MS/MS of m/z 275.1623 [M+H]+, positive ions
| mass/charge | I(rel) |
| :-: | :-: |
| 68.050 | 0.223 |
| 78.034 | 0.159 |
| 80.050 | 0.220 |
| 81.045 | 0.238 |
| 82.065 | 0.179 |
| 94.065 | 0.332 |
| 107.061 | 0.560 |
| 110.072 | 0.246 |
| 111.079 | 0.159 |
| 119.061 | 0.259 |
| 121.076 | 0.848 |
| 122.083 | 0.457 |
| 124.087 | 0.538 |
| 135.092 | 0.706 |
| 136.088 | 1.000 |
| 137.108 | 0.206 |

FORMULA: C13H18N6O
PRECURSOR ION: C13H19N6O+
FRAGMENTS: 136.088 C7H10N3+, 121.076 C7H9N2+, 107.061 C6H7N2+
RDBE: 8
SMILES: CCc1nnc2n1CCN(Cc1noc(C3CC3)n1)C2
INSTRUMENT: Bruker timsTOF Pro 2
COLLISION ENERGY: 60 eV
CCS: 163.8
